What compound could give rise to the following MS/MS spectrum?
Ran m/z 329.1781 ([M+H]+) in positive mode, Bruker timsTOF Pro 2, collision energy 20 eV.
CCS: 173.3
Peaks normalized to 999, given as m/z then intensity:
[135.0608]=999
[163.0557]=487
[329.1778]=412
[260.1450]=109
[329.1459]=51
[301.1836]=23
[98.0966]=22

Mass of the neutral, [M+H]+ basis: 329.1781 - 1.0073 = 328.1708 Da
Of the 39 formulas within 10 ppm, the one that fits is C18H21FN4O (+2.7 ppm, RDBE 10).
Breaking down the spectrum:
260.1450 C16H19FNO+, loss of C2H3N3
163.0557 C10H8FO+, loss of C8H14N4
135.0608 C9H8F+, loss of C9H14N4O
Substructures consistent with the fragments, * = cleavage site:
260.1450 *CC1CCN(C(=O)C2(c3ccccc3F)CC2)CC1
163.0557 *C(=O)C1(c2ccccc2F)CC1
135.0608 *C1(c2ccccc2F)CC1
Conclusion: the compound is O=C(N1CCC(Cn2cncn2)CC1)C1(c2ccccc2F)CC1, formula C18H21FN4O.
